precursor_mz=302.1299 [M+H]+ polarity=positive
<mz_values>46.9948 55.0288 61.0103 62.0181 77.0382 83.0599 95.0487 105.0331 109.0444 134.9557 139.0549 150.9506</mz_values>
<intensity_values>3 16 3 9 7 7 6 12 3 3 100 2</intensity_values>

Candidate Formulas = C16H16FN3O2 (-0.1 ppm), C10H22Cl2FN5 (-3.3 ppm), C13H17F2N3O3 (-3.9 ppm), C11H16F5N3O (+4.2 ppm); 17 CHNOPSFCl formulas within 5 ppm
Formula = C16H16FN3O2
Fragments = 139.0549 C8H8FO+, 105.0331 C7H5O+, 55.0288 C2H3N2+
Diagnostic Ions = 109.0444 = fluorobenzyl; 77.0382 = phenyl
Smiles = c1(CC)noc(-c2cccn2Cc2ccc(OC)c(F)c2)n1
Name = 3-ETHYL-5-{1-[(3-FLUORO-4-METHOXYPHENYL)METHYL]-1H-PYRROL-2-YL}-1,2,4-OXADIAZOLE
Instrument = Orbitrap ID-X
Collision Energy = NCE 60%
